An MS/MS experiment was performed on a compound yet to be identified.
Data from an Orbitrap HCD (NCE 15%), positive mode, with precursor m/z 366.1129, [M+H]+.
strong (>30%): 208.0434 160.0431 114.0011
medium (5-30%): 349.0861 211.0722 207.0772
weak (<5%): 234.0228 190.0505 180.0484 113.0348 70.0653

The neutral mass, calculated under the [M+H]+ assumption, is 366.1129 - 1.0073 = 365.1056 Da.
Entry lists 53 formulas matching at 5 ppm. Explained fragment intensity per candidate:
C15H25FNO2PS2 +2.2 ppm, 95%
C16H19N3O5S +3.0 ppm, 100%
C14H21F2N3O2S2 +3.6 ppm, 95%
Since C16H19N3O5S explains more fragment intensity than any rival, it was chosen (+3.0 ppm, RDBE 9).
Fragment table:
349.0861 C16H17N2O5S+, loss of ammonia (H3N)
208.0434 C10H10NO2S+, loss of C6H10N2O3
207.0772 C10H11N2O3+, loss of C6H9NO2S
160.0431 C6H10NO2S+, loss of C10H10N2O3
114.0011 C4H4NOS+, loss of C12H16N2O4
This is amoxicillin (C16H19N3O5S): CC1(C)SC2C(NC(=O)C(N)c3ccc(O)cc3)C(=O)N2C1C(=O)O
Class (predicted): Organoheterocyclic compounds > Lactams > Beta lactams
